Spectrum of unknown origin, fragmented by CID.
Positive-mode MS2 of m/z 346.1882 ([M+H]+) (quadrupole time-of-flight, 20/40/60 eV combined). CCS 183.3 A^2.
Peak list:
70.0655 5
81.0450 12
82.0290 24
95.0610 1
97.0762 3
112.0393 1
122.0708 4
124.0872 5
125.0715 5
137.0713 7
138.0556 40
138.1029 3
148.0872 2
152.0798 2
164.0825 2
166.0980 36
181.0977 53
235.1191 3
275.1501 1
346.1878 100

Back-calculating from [M+H]+, 346.1882 - 1.0073 yields a neutral mass of 345.1809 Da.
Within 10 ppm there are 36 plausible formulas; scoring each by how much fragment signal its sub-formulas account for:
C14H24FN5O4 -0.9 ppm, 98%
C15H28N3O4P -2.4 ppm, 100%
C17H23N5O3 +2.4 ppm, 100%
C12H24ClN9O +4.9 ppm, 100%
C11H24N9O2P +5.4 ppm, 100%
Tied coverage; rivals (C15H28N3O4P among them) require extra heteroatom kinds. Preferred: C17H23N5O3, +2.4 ppm, RDBE 9.
Fragments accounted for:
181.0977 C9H13N2O2+, loss of C8H11N3O
166.0980 C8H12N3O+, loss of C9H12N2O2
138.0556 C7H8NO2+, loss of C10H16N4O
137.0713 C7H9N2O+, loss of C10H15N3O2
124.0872 C6H10N3+, loss of C11H14N2O3
82.0290 C4H4NO+, loss of C13H20N4O2
81.0450 C4H5N2+, loss of C13H19N3O3
Bond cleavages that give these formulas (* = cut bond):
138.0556 *C(=O)c1c(C)noc1CC
124.0872 *c1ccnc(N(C)C)n1
82.0290 *c1onc(C)c1*
81.0450 *c1ccnc(*)n1
Annotation: c1(C(=O)N2CCOC(c3ccnc(N(C)C)n3)C2)c(C)noc1CC, C17H23N5O3
